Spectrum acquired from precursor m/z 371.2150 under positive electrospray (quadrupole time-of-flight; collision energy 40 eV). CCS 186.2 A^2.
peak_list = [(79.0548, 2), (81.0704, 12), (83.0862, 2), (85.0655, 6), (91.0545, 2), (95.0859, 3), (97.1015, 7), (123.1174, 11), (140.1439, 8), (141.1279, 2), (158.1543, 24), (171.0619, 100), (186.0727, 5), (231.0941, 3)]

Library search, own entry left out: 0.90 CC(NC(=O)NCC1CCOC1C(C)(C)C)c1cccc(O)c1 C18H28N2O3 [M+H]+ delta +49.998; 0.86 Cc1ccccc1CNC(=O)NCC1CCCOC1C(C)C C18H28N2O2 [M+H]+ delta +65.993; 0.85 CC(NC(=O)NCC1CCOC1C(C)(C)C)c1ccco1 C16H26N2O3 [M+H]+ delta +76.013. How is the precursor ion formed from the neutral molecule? [M+H]+. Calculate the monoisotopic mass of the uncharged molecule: 370.2068. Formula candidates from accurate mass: C19H28F2N2O3 (+2.5 ppm), C15H27FN8S (+3.7 ppm), C14H26F4N6O (-7.3 ppm), C17H28ClFN6 (+7.9 ppm), C14H27ClN10 (-8.5 ppm); 51 CHNOPSFCl formulas within 10 ppm. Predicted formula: C19H28F2N2O3. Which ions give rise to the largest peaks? 171.0619 C9H9F2O+; 158.1543 C9H20NO+; 81.0704 C6H9+. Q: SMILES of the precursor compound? CC(C)(C)C1OCCC1CNC(=O)NCc1cccc(OCC(F)F)c1.
